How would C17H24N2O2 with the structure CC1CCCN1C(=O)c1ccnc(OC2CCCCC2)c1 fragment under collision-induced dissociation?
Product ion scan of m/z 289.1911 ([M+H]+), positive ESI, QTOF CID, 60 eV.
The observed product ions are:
# strong
78.035 [C5H4N+], 84.081 [C5H10N+], 95.037 [C5H5NO+], 96.045 [C5H6NO+], 122.025 [C6H4NO2+], 124.040 [C6H6NO2+], 137.072 [C7H9N2O+]
# medium
92.050 [C6H6N+], 94.029 [C5H4NO+], 106.029 [C6H4NO+], 109.053 [C6H7NO+], 110.061 [C6H8NO+], 112.040, 112.076 [C6H10NO+], 119.061 [C7H7N2+], 120.045 [C7H6NO+], 121.040 [C6H5N2O+], 151.051 [C7H7N2O2+], 165.067 [C8H9N2O2+], 207.114 [C11H15N2O2+]
